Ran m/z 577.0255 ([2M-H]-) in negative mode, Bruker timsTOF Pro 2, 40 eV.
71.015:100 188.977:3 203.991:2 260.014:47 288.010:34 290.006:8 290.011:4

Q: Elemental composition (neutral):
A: C11H12ClNO4S
Q: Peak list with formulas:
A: 288.010 C11H11ClNO4S-, 260.014 C10H11ClNO3S-, 71.015 C3H3O2-
Q: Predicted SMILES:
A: Cc1cc(S(=O)(=O)N2CCC2C(=O)O)ccc1Cl
